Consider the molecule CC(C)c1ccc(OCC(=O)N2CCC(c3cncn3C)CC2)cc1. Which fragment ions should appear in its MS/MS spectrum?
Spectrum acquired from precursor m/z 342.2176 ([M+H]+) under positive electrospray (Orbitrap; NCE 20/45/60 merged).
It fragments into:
[[109.0758, 92] [149.0959, 3] [164.1182, 11] [166.1338, 5] [174.1025, 2] [342.2177, 100]]
